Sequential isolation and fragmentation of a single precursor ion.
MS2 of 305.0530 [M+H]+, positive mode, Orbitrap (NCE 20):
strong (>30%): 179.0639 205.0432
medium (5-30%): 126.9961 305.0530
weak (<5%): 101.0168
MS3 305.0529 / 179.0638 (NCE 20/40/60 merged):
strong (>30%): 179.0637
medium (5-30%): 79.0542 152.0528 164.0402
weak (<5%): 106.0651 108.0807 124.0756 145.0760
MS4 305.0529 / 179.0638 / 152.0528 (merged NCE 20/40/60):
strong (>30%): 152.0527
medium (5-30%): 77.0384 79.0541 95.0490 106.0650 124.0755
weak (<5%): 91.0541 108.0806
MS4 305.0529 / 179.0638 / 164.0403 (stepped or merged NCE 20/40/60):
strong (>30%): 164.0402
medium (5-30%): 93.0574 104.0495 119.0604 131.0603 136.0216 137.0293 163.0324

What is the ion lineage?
C13H13N4OS2+, minus C4H2N2OS gives C9H11N2S+, minus CHN gives C8H10NS+
C13H13N4OS2+, minus C4H2N2OS gives C9H11N2S+, minus CH3 gives C8H8N2S+
Formula: C13H12N4OS2
Smiles: Cc1cc(C)c2c(N)c(C(=O)Nc3nccs3)sc2n1
